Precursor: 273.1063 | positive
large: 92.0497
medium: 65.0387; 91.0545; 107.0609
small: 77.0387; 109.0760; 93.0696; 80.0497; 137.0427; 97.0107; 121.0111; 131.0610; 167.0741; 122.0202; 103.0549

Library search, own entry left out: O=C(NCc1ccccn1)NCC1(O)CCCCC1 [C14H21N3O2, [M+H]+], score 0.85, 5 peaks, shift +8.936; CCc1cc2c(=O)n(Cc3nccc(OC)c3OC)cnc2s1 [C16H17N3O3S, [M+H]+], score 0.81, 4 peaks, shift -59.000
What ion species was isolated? [M+H]+
Candidate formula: C15H16N2OS
Which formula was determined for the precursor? C15H17N2OS+
Which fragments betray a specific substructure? 77.0387 = phenyl
What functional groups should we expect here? amide; thioether; benzene ring; pyridine
Elucidated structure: Cc1ccc(SCC(=O)NCc2ccccn2)cc1
MS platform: Bruker timsTOF Pro 2
CE: 60 eV
CCS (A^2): 160.8
